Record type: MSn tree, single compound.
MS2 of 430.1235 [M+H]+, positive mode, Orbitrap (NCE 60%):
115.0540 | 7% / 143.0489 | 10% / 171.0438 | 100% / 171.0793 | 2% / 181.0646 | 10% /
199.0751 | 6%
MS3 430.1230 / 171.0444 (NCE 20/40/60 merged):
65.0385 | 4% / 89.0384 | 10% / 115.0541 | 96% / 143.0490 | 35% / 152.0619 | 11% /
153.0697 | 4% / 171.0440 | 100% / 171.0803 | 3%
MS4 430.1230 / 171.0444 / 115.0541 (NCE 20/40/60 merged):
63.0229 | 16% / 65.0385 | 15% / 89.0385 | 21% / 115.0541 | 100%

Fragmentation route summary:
C21H21FN3O4S+, minus C10H14FN3O2S gives C11H7O2+, minus C2O2 gives C9H7+
formula	C21H20FN3O4S
smiles	CCOc1ccc2ccccc2c1C(=O)Nc1cc2c(cc1F)N(C)S(=O)(=O)N2C
